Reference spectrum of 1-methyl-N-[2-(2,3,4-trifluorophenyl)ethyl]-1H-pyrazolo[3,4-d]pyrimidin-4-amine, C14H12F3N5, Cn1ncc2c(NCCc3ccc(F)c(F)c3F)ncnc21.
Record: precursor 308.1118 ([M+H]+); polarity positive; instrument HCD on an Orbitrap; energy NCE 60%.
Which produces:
ABUNDANT [over 30%]: 139.0351 159.0413 147.0350 109.0445
LESS ABUNDANT [5 to 30%]: 119.0288 133.0257 134.0584 137.0394 133.0505 150.0771 135.0663 99.0226 162.0772 157.0256
LOW ABUNDANCE [up to 5%]: 80.0365 163.0848 89.0382 75.0226
